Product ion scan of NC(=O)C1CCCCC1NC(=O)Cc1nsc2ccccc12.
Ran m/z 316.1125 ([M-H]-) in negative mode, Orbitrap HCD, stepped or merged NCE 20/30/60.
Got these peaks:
30-100%	167.0818 [C8H11N2O2-]
5-30%	148.0220 [C8H6NS-], 41.9980 [CNO-], 102.0343
0-5%	70.9829, 134.0276, 155.0167
